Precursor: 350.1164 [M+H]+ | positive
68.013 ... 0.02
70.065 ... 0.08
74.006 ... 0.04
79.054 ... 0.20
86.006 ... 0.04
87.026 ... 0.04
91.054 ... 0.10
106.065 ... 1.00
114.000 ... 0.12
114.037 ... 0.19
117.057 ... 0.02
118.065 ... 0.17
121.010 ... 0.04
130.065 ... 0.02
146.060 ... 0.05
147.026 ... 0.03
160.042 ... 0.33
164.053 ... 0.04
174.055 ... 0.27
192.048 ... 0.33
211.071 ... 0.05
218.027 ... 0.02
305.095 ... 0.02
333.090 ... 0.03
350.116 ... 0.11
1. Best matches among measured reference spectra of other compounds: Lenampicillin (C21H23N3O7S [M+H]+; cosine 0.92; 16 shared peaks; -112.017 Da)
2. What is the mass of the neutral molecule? 349.1096
3. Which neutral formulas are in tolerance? C11H20ClN7O2S (+1.0 ppm), C16H19N3O4S (-1.4 ppm), C14H13F2N7O2 (-2.2 ppm); 45 CHNOPSFCl formulas within 5 ppm
4. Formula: C16H19N3O4S
5. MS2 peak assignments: 192.048 C10H10NOS+, 160.042 C6H10NO2S+, 106.065 C7H8N+
6. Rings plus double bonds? 9
7. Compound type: Lactams / Beta lactams
8. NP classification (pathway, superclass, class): Amino acids and Peptides; β-lactams; Penicillins
9. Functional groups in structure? carboxylic acid; amide; lactam; primary amine; thioether; benzene ring
10. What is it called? Ampicillin
11. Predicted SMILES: CC1(C)SC2C(NC(=O)C(N)c3ccccc3)C(=O)N2C1C(=O)O
12. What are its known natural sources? Streptomyces niveus, Streptomyces koyangensis and 2 more
13. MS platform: Orbitrap ID-X
14. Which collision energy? stepped or merged NCE 15/20/60
